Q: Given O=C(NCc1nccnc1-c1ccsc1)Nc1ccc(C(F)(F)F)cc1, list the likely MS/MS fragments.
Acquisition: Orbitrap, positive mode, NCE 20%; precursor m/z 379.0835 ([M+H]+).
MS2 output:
379.083 3
218.038 40
192.059 100
175.032 48
